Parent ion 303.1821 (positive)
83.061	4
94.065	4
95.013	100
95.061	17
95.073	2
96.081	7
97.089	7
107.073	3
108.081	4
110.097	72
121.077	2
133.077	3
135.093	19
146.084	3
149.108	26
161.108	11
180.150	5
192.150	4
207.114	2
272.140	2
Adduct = [M+H]+
Neutral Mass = 302.1743
Candidate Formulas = C8H24ClFN8O (+0.9 ppm), C16H22N4O2 (+1.8 ppm), C14H27N2O3P (-3.7 ppm), C14H21F3N4 (+9.9 ppm); 16 CHNOPSFCl formulas within 10 ppm
Formula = C16H22N4O2
Precursor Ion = C16H23N4O2+
Fragments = 149.108 C9H13N2+; 135.093 C8H11N2+; 110.097 C7H12N+; 95.061 C5H7N2+; 95.013 C5H3O2+
Smiles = CN1CCCC(CNC(=O)c2ccoc2)C1c1ccnn1C
Name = N-{[(2R,3S)-1-methyl-2-(1-methyl-1H-pyrazol-5-yl)piperidin-3-yl]methyl}furan-3-carboxamide
Instrument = Bruker timsTOF Pro 2
Collision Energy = 40 eV
Ccs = 172.2
